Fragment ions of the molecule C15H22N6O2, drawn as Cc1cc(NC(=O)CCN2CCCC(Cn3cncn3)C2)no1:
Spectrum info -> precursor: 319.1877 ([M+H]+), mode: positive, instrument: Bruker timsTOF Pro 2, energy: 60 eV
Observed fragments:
+++ > 30 %: 110.097 136.088 179.130
++ 5–30 %: 77.040 79.056 80.050 81.071 82.066 94.066 95.074 98.097 99.056 108.057 108.081
+ ≤ 5 %: 67.056 70.041 82.041 84.082 111.057 122.072
